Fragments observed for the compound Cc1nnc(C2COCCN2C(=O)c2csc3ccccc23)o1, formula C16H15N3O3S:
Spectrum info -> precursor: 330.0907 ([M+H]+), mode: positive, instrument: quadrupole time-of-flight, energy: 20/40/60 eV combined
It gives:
{"peak_list": [[89.039, 11], [133.011, 17], [161.006, 100]]}
